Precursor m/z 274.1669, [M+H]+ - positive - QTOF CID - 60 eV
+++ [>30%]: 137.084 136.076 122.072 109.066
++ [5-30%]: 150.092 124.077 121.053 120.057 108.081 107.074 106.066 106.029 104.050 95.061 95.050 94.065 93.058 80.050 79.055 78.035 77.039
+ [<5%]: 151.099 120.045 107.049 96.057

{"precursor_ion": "C14H20N5O+", "fragments": "137.084 C6H9N4+, 136.076 C8H10NO+, 122.072 C6H8N3+, 93.058 C6H7N+, 77.039 C6H5+", "formula": "C14H19N5O", "smiles": "COc1cc(C)nc(CN2CCCC2c2ncn[nH]2)c1"}
